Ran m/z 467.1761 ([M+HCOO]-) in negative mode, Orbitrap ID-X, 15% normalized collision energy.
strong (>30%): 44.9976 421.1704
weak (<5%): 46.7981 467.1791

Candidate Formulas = C13H31ClN4O9 (-0.1 ppm), C23H26N4O2S (+0.6 ppm), C13H27FN10OS2 (-3.7 ppm); 82 CHNOPSFCl formulas within 5 ppm
Formula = C23H26N4O2S
Smiles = Cn1c(CNC(=O)C2CCc3sc(C(=O)N4CCCC4)cc3C2)nc2ccccc21
